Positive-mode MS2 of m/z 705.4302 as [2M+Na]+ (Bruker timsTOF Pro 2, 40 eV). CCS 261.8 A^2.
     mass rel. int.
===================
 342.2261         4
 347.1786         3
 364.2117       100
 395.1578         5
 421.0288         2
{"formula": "C19H27N5O", "fragments": "364.2117 C19H27N5NaO+", "rdbe": "9"}
